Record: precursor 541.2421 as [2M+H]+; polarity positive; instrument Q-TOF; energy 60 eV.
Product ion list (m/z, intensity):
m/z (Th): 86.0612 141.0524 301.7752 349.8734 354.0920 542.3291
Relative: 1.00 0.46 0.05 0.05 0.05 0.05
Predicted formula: C13H16F2N2O2. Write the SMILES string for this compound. CC(NC(=O)C1CC(O)CN1)c1ccc(F)c(F)c1.
